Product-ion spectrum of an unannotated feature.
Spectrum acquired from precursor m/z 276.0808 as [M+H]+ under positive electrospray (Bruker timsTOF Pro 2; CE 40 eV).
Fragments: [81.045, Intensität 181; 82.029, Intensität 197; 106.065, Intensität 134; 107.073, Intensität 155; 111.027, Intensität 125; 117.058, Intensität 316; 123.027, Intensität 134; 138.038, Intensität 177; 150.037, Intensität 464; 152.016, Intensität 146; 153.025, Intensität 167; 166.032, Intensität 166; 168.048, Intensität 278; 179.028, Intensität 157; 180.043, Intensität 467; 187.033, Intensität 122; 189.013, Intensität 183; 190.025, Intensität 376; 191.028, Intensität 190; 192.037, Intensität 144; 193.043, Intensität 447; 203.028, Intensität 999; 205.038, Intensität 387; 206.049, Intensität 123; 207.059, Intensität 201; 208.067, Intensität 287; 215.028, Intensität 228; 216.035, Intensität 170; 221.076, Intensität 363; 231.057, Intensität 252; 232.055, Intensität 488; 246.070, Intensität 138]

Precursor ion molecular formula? C13H14N3O2S+
Fragment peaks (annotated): 232.055 C11H10N3OS+, 208.067 C10H12N2OS+, 193.043 C9H9N2OS+
Top-ranked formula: C13H13N3O2S
Compound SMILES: CC(C)c1csc2nc(Cc3cnoc3)[nH]c(=O)c12
Identified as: 2-[(1,2-oxazol-4-yl)methyl]-5-(propan-2-yl)-3H,4H-thieno[2,3-d]pyrimidin-4-one
